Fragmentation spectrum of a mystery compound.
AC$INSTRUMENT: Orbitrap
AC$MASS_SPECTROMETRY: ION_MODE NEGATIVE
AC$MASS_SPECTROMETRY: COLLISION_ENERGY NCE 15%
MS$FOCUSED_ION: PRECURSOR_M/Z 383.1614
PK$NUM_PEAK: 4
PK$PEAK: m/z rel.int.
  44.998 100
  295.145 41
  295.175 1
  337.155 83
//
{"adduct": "[M+HCOO]-", "formula": "C20H22N2O3", "smiles": "COc1cc(C)cc(CNC(=O)C2Cc3ccccc3N2C(C)=O)c1"}
